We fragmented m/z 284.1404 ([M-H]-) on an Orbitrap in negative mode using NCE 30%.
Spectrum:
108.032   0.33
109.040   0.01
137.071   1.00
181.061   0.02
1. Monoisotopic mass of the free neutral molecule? 285.1477
2. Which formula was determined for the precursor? C16H18N3O2-
3. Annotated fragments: 137.071 C7H9N2O-; 108.032 C5H4N2O-
4. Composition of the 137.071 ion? C7H9N2O-
5. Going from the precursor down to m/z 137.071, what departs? C9H9NO
6. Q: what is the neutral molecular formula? C16H19N3O2
7. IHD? 9
8. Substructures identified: urea, benzene ring, pyridine
9. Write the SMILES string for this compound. CCn1cc(NC(=O)NC(C)c2ccccc2)ccc1=O
